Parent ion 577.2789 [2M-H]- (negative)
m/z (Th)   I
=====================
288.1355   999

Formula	C15H19N3O3
Fragments	288.1355 C15H18N3O3-
Instrument	Bruker timsTOF Pro 2
Collision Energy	20 eV
Ccs	236.9
